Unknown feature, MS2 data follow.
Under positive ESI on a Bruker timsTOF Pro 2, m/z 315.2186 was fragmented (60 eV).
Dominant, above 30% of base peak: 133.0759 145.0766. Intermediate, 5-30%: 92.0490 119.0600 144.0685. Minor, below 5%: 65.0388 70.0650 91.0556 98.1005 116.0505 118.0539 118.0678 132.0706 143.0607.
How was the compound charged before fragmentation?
[M+H]+
Elemental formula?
C18H26N4O
What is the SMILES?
CCC(=O)N1CCC(NCc2cnc3cc(C)ccn23)C(C)C1
Name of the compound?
1-{3-methyl-4-[({7-methylimidazo[1,2-a]pyridin-3-yl}methyl)amino]piperidin-1-yl}propan-1-one
